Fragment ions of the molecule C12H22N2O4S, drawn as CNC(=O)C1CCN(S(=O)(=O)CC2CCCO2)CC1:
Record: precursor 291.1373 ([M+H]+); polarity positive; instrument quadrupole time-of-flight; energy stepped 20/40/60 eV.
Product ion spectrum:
abundant: m/z 291.138, 232.101, 260.096, 178.054
less abundant: m/z 112.077, 82.066, 143.119, 196.135
